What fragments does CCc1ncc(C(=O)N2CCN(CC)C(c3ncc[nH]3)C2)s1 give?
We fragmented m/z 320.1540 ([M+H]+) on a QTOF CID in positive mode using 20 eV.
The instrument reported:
69.0452:8[C3H5N2+] 111.0921:2[C6H11N2+] 112.1002:6[C6H12N2+] 252.1170:100[C12H18N3OS+] 254.1150:7 320.1540:21[C15H22N5OS+]
CCS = 175.1
